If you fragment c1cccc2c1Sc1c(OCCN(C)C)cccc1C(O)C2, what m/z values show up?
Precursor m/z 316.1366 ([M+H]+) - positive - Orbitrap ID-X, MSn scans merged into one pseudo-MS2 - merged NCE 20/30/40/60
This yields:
large (30-100%) at m/z 72.081 [C4H10N+] 316.137 [C18H22NO2S+].
medium (5-30%) at m/z 44.049 [C2H6N+] 70.065 [C4H8N+] 253.068 [C16H13OS+] 271.079 [C16H15O2S+] 298.127 [C18H20NOS+].
small (0-5%) at m/z 42.034 [C2H4N+] 57.057 [C3H7N+] 197.042 [C13H9S+] 225.037 [C14H9OS+].
